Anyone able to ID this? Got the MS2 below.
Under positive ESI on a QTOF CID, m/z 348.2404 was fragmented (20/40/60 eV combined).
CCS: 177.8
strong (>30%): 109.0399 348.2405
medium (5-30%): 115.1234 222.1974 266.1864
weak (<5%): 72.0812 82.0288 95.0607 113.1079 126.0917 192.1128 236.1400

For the [M+H]+ case the neutral comes to 348.2404 - 1.0073 = 347.2331 Da.
Formula: C18H29N5O2, +2.9 ppm, RDBE 7 (one of 13 candidates at 10 ppm).
Can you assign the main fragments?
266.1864 C14H24N3O2+, loss of C4H6N2
236.1400 C12H18N3O2+, loss of C6H12N2
222.1974 C13H24N3+, loss of C5H6N2O2
115.1234 C6H15N2+, loss of C12H15N3O2
109.0399 C5H5N2O+, loss of C13H25N3O
Fragment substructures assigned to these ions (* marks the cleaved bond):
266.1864 *C(=O)N1CCC(CC(=O)N2CCN(CC)CC2)CC1
236.1400 *C(=O)CC1CCN(C(=O)c2cnn(C)c2)CC1
115.1234 *N1CCN(CC)CC1
109.0399 *C(=O)c1cnn(C)c1
Candidate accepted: CCN1CCN(C(=O)CC2CCN(C(=O)c3cnn(C)c3)CC2)CC1, C18H29N5O2.
